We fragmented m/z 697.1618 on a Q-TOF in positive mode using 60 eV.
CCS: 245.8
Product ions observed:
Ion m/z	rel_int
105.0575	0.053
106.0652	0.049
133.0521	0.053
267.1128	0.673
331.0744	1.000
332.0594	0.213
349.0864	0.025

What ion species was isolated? [2M+H]+. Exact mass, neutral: 348.0780. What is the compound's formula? C16H16N2O5S. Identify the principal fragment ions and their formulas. 332.0594 C16H14NO5S+; 331.0744 C16H15N2O4S+; 106.0652 C7H8N+; 105.0575 C7H7N+. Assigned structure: S(=O)(=O)(Nc1ccc(C(N)=O)cc1C)c1ccc(C(=O)O)c(C)c1. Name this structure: 4-[(4-carbamoyl-2-methylphenyl)sulfamoyl]-2-methylbenzoic acid.
